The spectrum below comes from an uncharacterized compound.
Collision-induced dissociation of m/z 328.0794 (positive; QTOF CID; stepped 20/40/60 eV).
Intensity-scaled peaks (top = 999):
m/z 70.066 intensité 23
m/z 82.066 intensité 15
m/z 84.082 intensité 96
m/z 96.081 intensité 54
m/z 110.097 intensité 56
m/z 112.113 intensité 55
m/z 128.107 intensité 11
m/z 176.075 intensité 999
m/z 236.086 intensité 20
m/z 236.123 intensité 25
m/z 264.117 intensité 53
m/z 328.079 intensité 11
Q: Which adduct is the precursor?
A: [M+H]+
Q: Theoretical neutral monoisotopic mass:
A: 327.0711
Q: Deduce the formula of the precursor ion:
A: C13H18N3O3S2+
Q: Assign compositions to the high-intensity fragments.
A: 176.075 C7H14NO2S+; 110.097 C7H12N+; 84.082 C5H10N+
Q: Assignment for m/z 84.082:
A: C5H10N+
Q: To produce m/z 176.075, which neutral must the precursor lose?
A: C6H4N2OS
Q: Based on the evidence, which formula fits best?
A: C13H17N3O3S2
Q: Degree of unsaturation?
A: 7
Q: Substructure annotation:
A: sulfonamide, thiophene
Q: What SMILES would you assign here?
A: CC(C)C(c1nc(-c2cccs2)no1)N1CCCS1(=O)=O
